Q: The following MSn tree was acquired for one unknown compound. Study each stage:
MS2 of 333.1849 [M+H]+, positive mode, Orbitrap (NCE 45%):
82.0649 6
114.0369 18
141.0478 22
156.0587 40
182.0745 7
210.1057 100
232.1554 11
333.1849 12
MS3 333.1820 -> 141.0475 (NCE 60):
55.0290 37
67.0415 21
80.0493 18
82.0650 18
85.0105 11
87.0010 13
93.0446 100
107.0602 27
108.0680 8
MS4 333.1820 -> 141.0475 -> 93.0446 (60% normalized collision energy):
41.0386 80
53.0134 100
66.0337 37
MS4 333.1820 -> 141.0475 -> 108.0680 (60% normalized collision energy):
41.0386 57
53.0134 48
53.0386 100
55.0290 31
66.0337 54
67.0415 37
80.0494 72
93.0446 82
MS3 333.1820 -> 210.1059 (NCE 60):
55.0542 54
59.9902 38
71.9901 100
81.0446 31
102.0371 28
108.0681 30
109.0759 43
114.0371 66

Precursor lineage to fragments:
C16H25N6S+ -(C10H16N4)-> C6H9N2S+ -(CH4S)-> C5H5N2+
C16H25N6S+ -(C10H16N4)-> C6H9N2S+ -(HS)-> C6H8N2+
C16H25N6S+ -(C6H9N3)-> C10H16N3S+
Question: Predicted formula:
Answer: C16H24N6S
Question: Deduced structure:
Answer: Cc1cnc(N(C)C2CCCN(c3nc(C(C)C)ns3)C2)nc1
